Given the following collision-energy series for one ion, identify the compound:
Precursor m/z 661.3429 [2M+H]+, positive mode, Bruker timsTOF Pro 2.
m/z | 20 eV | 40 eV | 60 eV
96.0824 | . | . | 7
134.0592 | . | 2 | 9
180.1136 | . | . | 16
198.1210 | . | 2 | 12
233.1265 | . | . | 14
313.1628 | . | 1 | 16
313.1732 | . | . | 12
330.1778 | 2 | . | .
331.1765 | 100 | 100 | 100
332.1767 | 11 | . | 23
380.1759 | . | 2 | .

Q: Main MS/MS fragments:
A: 331.1765 C17H23N4O3+; 180.1136 C9H14N3O+
Q: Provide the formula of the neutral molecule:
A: C17H22N4O3
Q: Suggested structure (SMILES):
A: Cc1ccc(CC(=O)N2CCCC(O)(Cc3nc(C)no3)C2)cn1
